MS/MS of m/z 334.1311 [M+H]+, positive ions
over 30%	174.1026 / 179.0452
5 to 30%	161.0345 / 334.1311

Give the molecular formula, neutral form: C18H15N5O2. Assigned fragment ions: 174.1026 C10H12N3+, 161.0345 C8H5N2O2+. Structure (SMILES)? Cc1ccn(-c2cccc(NC(=O)c3cc(-c4ccoc4)n[nH]3)c2)n1. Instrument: Orbitrap ID-X. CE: 30% (normalized).
